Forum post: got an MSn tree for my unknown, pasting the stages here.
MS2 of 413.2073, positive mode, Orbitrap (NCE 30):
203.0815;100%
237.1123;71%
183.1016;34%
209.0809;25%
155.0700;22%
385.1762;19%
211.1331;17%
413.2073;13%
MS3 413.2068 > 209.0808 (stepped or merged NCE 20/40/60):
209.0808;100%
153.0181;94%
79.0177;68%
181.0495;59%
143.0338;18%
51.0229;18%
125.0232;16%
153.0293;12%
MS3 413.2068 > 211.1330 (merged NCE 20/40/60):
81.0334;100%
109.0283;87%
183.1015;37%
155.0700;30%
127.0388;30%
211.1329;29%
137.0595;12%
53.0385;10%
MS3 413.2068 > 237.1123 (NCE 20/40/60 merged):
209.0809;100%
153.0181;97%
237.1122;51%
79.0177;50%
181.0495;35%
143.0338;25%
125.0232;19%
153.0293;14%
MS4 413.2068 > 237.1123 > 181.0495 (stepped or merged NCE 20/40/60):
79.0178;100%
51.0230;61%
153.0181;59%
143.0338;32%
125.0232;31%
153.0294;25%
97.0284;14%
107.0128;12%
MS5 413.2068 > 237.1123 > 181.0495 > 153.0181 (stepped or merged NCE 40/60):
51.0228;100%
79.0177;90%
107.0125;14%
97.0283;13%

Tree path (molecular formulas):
C23H29N2O5+ -(C12H16N2O)-> C11H13O4+
C23H29N2O5+ -(C11H10N2O2)-> C12H19O3+
C23H29N2O5+ -(C10H12N2O)-> C13H17O4+ -(C4H8)-> C9H9O4+ -(C2H4)-> C7H5O4+
ADDUCT	[M+H]+
FORMULA	C23H28N2O5
SMILES	CCOc1cc(C(=O)Nc2cccc(N3CCCC3=O)c2)cc(OCC)c1OCC
